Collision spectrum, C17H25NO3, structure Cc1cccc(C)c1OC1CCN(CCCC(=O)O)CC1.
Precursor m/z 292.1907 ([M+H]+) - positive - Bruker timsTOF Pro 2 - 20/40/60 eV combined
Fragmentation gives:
#mz, rel. int., Annotation
292.1912, 100, C17H26NO3+
98.0968, 58, C6H12N+
170.1178, 32, C9H16NO2+
84.0810, 15, C5H10N+
87.0442, 12, C4H7O2+
98.0604, 4, C5H8NO+
70.0655, 4, C4H8N+
112.1123, 4, C7H14N+
124.1124, 4, C8H14N+
116.0709, 3, C5H10NO2+
CCS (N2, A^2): 172.5
